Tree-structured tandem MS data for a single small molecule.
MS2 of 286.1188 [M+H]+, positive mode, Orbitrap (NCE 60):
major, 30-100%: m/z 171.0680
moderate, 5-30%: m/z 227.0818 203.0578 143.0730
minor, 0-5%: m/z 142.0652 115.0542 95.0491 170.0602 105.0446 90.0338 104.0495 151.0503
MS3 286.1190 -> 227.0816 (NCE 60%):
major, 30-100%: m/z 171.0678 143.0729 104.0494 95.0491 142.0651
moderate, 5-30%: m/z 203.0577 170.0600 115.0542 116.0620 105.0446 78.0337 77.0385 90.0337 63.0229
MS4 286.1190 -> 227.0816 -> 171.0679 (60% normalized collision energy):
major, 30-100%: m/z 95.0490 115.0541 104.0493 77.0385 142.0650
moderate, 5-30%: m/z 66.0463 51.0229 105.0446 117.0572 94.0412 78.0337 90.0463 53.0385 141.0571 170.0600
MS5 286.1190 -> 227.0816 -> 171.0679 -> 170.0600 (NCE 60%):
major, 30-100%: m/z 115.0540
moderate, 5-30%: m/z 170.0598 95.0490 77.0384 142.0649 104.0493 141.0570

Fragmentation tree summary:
C15H16N3O3+ -(C2H5NO)-> C13H11N2O2+ -(C2H2NO)-> C11H9NO+ -(H)-> C11H8NO+
{"formula": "C15H15N3O3", "smiles": "CNC(=O)CNC(=O)c1ccnc(Oc2ccccc2)c1"}
